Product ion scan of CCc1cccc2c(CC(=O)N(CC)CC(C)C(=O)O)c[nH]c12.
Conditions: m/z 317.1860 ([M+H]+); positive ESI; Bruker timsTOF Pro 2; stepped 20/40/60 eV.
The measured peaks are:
BEGIN PEAKS
158.0976,100 "C11H12N+"
143.0738,24 "C10H9N+"
132.1024,22 "C6H14NO2+"
299.1762,7 "C18H23N2O2+"
317.1870,7 "C18H25N2O3+"
142.0661,5 "C10H8N+"
130.0664,4 "C9H8N+"
243.1501,4 "C15H19N2O+"
END PEAKS
